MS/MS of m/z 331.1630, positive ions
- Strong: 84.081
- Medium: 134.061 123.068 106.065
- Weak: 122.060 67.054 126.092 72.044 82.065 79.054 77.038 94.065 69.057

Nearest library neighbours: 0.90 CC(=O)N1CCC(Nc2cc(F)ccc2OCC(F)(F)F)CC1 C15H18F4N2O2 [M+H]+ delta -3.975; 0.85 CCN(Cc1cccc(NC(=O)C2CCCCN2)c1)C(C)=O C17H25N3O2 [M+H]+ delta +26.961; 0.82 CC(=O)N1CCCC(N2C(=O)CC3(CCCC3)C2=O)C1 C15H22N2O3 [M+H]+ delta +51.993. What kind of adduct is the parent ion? [M+H]+. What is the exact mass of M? 330.1555. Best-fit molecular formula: C16H21F3N2O2. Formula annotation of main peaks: 123.068 C7H9NO+, 122.060 C7H8NO+, 106.065 C7H8N+, 84.081 C5H10N+, 67.054 C5H7+. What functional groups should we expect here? amide, aniline nitrogen, benzene ring, piperidine, trifluoromethyl. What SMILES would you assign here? CC(=O)N1CCC(Nc2ccc(C)cc2OCC(F)(F)F)CC1. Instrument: Bruker timsTOF Pro 2. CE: 60 eV. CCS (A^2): 170.4.
